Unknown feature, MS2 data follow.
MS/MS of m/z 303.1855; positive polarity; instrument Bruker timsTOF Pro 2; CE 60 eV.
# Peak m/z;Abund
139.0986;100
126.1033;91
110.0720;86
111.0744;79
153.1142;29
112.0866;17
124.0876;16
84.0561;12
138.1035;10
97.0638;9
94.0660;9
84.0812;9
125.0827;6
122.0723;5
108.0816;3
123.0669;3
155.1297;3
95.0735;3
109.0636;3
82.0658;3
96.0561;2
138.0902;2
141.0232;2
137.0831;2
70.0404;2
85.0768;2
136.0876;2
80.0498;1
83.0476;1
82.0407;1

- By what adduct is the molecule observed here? [M+H]+
- Neutral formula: C13H26N4O2S
- What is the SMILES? CC(C)c1nnc(CNS(=O)(=O)CCC(C)(C)C)n1C
